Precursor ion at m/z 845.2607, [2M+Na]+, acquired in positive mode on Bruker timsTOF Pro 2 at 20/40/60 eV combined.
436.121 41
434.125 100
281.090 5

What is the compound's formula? C22H22ClN3O3. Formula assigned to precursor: C44H44Cl2N6NaO6+. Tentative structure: O=C(Nc1ccccc1N1CCCC1=O)C1CC(=O)N(Cc2ccccc2Cl)C1.
